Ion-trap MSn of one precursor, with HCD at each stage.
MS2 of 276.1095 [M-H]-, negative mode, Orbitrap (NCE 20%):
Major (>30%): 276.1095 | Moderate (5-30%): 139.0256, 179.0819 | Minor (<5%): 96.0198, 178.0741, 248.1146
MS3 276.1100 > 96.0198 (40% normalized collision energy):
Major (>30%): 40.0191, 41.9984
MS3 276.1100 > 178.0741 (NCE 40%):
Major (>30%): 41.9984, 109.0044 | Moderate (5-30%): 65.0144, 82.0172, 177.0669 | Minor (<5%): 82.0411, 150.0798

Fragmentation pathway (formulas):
C12H14N5O3- -(C9H12N2O2)-> C3H2N3O-
C12H14N5O3- -(C5H6O2)-> C7H8N5O-
- Assigned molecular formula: C12H15N5O3
- Can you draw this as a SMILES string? C1CCC(c2nc(C(=O)NCc3nc(=O)[nH][nH]3)co2)C1
